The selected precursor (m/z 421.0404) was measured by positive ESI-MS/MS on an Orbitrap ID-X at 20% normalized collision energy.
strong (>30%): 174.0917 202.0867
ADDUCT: [M+H]+
NEUTRAL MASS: 420.0335
FORMULA: C18H17IN2O2
FRAGMENTS: 202.0867 C12H12NO2+, 174.0917 C11H12NO+
SMILES: O=C(CN1CC(c2ccccc2)CC1=O)Nc1ccccc1I
